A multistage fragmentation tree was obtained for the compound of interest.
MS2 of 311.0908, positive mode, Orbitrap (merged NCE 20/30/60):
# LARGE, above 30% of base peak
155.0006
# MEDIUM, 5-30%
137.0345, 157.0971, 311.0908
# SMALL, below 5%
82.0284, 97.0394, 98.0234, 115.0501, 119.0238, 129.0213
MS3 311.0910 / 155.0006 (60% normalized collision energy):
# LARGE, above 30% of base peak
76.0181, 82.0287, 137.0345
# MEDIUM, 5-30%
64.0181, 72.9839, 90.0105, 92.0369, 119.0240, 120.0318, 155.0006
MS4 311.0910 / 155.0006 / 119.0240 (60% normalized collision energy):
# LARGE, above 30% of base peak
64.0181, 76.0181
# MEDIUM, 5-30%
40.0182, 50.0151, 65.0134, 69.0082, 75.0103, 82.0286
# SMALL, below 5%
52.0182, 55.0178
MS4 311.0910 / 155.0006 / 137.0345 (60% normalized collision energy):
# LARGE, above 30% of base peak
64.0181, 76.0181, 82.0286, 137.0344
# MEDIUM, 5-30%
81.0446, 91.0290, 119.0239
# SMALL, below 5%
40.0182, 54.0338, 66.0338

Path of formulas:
C13H16ClN4O3+, minus C7H12N2O2 gives C6H4ClN2O+, minus ClH gives C6H3N2O+
1. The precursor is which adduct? [M+H]+
2. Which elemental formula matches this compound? C13H15ClN4O3
3. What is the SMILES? CC(C)N1C(=O)CC(NC(=O)Nc2cncc(Cl)c2)C1=O
